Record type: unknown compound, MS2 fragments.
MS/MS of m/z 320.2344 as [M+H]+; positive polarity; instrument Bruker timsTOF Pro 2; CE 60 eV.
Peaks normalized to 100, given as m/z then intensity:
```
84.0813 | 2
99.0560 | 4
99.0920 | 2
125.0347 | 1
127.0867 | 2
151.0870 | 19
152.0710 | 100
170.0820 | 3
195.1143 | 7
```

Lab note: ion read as [M+H]+, so M = 320.2344 - 1.0073 = 319.2271 Da.
For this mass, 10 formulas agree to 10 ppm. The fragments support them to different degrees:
C15H30FN3O3 0.0 ppm, 12%
C11H29N9S +1.4 ppm, 79%
C16H34NO3P -1.6 ppm, 7%
C18H29N3O2 +3.6 ppm, 98%
C13H30ClN7 +6.3 ppm, 89%
C18H29N3O2 (+3.6 ppm, RDBE 6) gives the best fit to the product ions.
Proposed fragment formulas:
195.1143 C10H15N2O2+, loss of C8H15N
152.0710 C8H10NO2+, loss of C10H20N2
151.0870 C8H11N2O+, loss of C10H19NO
It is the C18H29N3O2 compound drawn as CC(C)(C)c1cc(C(=O)N2CCCN(C3CCCC3)CC2)no1.
